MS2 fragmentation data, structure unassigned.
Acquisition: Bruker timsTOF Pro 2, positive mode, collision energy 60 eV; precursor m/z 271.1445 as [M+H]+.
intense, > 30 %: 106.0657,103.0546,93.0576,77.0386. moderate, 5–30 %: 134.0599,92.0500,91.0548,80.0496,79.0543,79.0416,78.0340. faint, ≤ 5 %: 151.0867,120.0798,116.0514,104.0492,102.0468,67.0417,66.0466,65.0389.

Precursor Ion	C16H19N2O2+
Diagnostic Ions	91.0548 = benzyl/tropylium; 77.0386 = phenyl
Formula	C16H18N2O2
Smiles	O=C(CCc1cccnc1)NC(CO)c1ccccc1
